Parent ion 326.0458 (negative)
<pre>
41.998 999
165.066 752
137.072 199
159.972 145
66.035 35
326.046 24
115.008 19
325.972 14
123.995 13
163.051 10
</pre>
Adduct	[M-H]-
Formula	C14H15Cl2N3O2
Fragments	165.066 C8H9N2O2-; 137.072 C7H9N2O-; 41.998 CNO-
Smiles	Cn1cccc1C(O)CNC(=O)Nc1ccc(Cl)c(Cl)c1
Instrument	Orbitrap ID-X, MSn scans merged into one pseudo-MS2
Collision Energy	NCE 15/20/40/60 merged
